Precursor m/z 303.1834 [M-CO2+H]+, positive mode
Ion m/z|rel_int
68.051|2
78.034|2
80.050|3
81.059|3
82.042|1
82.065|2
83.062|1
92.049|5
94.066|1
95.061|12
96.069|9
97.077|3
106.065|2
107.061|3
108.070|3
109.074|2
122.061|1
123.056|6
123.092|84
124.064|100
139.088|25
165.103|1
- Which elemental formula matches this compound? C14H26N4O4S
- What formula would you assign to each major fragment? 139.088 C7H11N2O+; 124.064 C6H8N2O+; 123.092 C7H11N2+
- SMILES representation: CCS(=O)(=O)NC1CCN(C(=O)NC2CCCCNC2=O)CC1
- Which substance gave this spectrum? 4-ethanesulfonamido-N-(2-oxoazepan-3-yl)piperidine-1-carboxamide
- Instrument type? Bruker timsTOF Pro 2
- CE: 60 eV
- CCS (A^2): 167.1
